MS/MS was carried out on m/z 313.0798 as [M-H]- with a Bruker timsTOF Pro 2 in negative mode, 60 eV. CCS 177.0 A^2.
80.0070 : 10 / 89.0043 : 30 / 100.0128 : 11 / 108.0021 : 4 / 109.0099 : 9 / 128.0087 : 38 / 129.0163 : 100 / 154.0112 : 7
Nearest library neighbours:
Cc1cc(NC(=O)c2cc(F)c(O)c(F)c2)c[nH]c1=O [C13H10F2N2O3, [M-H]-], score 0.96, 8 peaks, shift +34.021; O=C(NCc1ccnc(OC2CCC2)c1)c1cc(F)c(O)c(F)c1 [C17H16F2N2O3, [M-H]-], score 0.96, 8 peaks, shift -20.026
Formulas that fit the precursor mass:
C11H17ClF6O (-0.4 ppm), C17H12F2N2O2 (+1.2 ppm), C9H19N2O8P (-2.6 ppm), C9H16F2N4O4S (+3.3 ppm), C10H9F3N8O (+6.2 ppm); 64 CHNOPSFCl formulas within 10 ppm
Q: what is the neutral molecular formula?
C17H12F2N2O2
Proposed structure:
O=C(NCc1ccnc2ccccc12)c1cc(F)c(O)c(F)c1
